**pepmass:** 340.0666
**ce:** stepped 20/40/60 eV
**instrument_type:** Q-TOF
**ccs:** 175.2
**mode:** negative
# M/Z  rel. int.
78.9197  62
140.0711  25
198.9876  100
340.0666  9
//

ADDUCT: [M-H]-
FORMULA: C14H20BrN3O2
SMILES: Cc1ncc(NC(=O)NC2CCCCC2O)c(C)c1Br
